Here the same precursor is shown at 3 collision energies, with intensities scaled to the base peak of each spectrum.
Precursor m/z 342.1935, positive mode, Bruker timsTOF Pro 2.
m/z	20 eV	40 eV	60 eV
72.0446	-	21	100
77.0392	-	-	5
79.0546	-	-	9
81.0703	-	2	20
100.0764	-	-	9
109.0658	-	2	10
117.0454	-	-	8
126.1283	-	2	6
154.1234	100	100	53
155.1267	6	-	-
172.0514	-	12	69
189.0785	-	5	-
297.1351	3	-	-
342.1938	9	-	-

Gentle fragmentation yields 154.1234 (C9H16NO+) as the main ion, while stronger fragmentation makes 72.0446 (C3H6NO+) the main ion.
- Selected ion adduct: [M+H]+
- What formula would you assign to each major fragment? 172.0514 C9H6N3O+; 154.1234 C9H16NO+; 109.0658 C7H9O+; 81.0703 C6H9+; 72.0446 C3H6NO+
- What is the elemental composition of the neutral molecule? C18H23N5O2
- SMILES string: CN(C)C(=O)C1CCCC(NC(=O)c2ncn(-c3ccccc3)n2)C1
